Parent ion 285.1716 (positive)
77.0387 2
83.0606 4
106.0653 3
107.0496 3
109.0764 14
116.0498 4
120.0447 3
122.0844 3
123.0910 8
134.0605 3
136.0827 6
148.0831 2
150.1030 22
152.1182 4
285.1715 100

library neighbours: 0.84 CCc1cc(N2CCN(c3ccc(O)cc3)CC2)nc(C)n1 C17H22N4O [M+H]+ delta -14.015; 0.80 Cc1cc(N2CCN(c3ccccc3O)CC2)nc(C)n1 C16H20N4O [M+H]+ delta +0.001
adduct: [M+H]+
formula: C16H20N4O
fragments: 152.1182 C8H14N3+; 150.1030 C8H12N3+; 134.0605 C8H8NO+; 123.0910 C7H11N2+; 116.0498 C8H6N+; 109.0764 C6H9N2+; 106.0653 C7H8N+; 83.0606 C4H7N2+
diagnostic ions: 77.0387 = phenyl
groups: phenol; aniline nitrogen; benzene ring; piperazine; pyrimidine
smiles: Cc1cc(N2CCN(c3ccc(O)cc3)CC2)nc(C)n1
name: 4-[4-(2,6-dimethylpyrimidin-4-yl)piperazin-1-yl]phenol
instrument: Bruker timsTOF Pro 2
collision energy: 20/40/60 eV combined
ccs: 174.0
